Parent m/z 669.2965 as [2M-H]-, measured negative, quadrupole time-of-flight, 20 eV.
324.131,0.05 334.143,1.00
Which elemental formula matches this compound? C21H21NO3. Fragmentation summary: 334.143 C21H20NO3-. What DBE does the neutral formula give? 12.
